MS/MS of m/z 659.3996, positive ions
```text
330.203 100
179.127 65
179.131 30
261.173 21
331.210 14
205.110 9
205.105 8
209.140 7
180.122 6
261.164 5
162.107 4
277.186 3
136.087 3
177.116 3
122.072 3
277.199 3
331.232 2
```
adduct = [2M+H]+
formula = C16H23N7O
precursor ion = C32H47N14O2+
fragments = 330.203 C16H24N7O+; 261.173 C14H21N4O+; 179.131 C9H15N4+
rdbe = 9
smiles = CC(C)C(C(=O)N1CCCN(c2cccnn2)CC1)n1cncn1
name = 3-methyl-1-[4-(pyridazin-3-yl)-1,4-diazepan-1-yl]-2-(1H-1,2,4-triazol-1-yl)butan-1-one
instrument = Bruker timsTOF Pro 2
collision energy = 60 eV
ccs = 244.6
